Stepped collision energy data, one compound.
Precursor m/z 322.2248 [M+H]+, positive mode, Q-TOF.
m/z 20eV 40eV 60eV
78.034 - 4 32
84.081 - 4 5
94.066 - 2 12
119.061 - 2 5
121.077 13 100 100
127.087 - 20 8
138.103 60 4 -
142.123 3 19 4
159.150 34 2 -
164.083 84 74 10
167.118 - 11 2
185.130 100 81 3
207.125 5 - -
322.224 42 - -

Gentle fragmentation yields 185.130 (C9H17N2O2+) as the main ion, while stronger fragmentation makes 121.077 (C7H9N2+) the main ion.
Which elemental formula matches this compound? C16H27N5O2
Proposed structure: CC1CN(CCNC(=O)NCCNc2ccccn2)CC(C)O1
